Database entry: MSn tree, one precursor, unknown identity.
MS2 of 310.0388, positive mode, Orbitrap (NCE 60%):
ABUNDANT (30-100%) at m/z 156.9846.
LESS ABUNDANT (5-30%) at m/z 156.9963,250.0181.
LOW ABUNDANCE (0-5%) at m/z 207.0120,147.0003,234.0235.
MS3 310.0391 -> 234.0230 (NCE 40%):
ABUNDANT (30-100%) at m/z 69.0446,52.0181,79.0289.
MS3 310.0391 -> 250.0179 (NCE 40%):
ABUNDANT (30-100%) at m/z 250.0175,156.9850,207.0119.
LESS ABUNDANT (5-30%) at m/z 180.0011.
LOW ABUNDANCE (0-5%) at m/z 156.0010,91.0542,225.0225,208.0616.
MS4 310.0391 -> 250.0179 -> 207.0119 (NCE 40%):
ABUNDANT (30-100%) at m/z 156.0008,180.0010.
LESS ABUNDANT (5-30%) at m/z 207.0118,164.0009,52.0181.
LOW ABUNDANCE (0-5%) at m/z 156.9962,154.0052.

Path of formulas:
C13H10ClFN3O3+ -(C2H4O3)-> C11H6ClFN3+
C13H10ClFN3O3+ -(C2H4O2)-> C11H6ClFN3O+ -(CHNO)-> C10H5ClFN2+
ADDUCT	[M+H]+
FORMULA	C13H9ClFN3O3
SMILES	COC(=O)c1nccnc1NC(=O)c1cc(Cl)ccc1F
NAME	methyl 3-(5-chloro-2-fluorobenzamido)pyrazine-2-carboxylate
